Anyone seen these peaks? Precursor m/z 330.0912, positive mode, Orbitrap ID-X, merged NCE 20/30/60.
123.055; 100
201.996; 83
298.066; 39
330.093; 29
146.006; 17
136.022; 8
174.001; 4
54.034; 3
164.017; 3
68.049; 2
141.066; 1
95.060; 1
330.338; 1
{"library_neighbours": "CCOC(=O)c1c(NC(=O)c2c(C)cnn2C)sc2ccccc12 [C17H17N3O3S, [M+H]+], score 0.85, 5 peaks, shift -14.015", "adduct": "[M+H]+", "formula": "C16H15N3O3S", "smiles": "O=C(Nc1c(C(=O)OC)sc2ccccc12)c1c(C)cnn1C"}
